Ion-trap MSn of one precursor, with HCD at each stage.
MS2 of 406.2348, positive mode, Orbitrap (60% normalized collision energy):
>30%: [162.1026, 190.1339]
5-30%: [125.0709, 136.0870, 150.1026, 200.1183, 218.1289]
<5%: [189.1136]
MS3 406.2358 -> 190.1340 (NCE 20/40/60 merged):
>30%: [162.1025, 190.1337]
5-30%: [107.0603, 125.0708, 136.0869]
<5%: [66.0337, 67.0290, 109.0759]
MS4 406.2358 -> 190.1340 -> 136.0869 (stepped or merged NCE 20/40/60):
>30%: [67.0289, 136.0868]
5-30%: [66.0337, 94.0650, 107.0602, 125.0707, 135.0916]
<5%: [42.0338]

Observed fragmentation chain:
C22H28N7O+ -(C11H12N4O)-> C11H16N3+ -(C4H6)-> C7H10N3+
The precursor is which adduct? [M+H]+
Formula: C22H27N7O
Enter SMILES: Cc1cc(C)nc(N2CCCC(C(=O)Nc3n[nH]c(CCc4ccccc4)n3)C2)n1
Name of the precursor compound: 1-(4,6-dimethylpyrimidin-2-yl)-N-[3-(2-phenylethyl)-1H-1,2,4-triazol-5-yl]piperidine-3-carboxamide
